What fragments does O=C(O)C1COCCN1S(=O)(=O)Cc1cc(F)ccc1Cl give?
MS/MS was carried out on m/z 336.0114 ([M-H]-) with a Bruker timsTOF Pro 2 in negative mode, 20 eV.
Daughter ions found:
130.0514:295 143.0071:506 205.9609:193 206.9692:215 247.9961:34 256.0561:152 292.0218:999 336.0132:532
